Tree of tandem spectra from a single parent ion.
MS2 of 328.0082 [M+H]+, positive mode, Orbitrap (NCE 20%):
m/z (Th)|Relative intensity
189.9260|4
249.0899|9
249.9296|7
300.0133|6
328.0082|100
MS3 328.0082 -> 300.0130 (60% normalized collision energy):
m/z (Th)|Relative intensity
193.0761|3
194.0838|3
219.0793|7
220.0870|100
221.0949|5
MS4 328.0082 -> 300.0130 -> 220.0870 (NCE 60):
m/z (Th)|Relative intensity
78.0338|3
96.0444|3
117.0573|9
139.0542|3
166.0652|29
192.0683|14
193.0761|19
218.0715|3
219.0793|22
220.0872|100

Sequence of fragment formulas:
C15H11BrN3O+ -(CO)-> C14H11BrN3+ -(BrH)-> C14H10N3+
1. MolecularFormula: C15H10BrN3O
2. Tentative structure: [nH]1c2c(c3cc(Br)ccc13)CC(=O)Nc1cccnc1-2
3. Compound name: 1-Azakenpaullone
